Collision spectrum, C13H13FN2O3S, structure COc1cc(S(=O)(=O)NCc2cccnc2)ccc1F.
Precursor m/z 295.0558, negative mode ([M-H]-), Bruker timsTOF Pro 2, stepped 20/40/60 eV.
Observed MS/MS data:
295.0562	999
280.0329	32
215.0631	200
189.0027	193
173.9791	28
169.0076	121
138.0353	30
126.0124	82
125.0410	127
111.0255	84
110.0175	167
64.9704	87
63.9629	22
CCS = 165.7
